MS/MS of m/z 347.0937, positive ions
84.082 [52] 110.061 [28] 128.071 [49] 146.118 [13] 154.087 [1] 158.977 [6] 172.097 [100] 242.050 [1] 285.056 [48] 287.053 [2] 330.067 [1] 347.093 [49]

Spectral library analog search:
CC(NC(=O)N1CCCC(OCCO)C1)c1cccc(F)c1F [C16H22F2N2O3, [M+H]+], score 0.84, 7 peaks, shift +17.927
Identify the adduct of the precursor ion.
[M+H]+
Formula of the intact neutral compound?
C15H20Cl2N2O3
What's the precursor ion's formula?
C15H21Cl2N2O3+
What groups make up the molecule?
alcohol; urea; benzene ring; piperidine; aryl chloride
Inferred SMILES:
C(CO)OC1CCCN(C(=O)NCc2ccc(Cl)c(Cl)c2)C1
Which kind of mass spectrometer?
Bruker timsTOF Pro 2
Which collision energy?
20 eV
Collision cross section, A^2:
176.1
